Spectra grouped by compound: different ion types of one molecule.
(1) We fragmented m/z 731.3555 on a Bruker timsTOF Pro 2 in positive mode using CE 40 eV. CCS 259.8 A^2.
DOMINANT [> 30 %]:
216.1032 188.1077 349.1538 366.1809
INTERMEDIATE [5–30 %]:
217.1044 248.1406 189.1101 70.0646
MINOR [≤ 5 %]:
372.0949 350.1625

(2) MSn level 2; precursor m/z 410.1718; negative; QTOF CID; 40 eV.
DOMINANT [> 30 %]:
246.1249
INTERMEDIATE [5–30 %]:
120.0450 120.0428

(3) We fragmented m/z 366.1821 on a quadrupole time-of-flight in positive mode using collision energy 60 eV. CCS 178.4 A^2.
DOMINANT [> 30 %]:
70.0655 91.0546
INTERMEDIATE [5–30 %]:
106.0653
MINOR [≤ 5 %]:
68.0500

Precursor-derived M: 365.1741 from 731.3555 as [2M+H]+; 365.1736 from 410.1718 as [M+HCOO]-; 365.1748 from 366.1821 as [M+H]+.
Best-fit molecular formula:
C21H23N3O3
For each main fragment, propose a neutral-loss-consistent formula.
from the [M+HCOO]- precursor, 246.1249 C13H16N3O2-; 120.0450 C7H6NO-
Enter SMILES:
NC(=O)c1ccc(CNC(=O)C2CCCN2C(=O)Cc2ccccc2)cc1
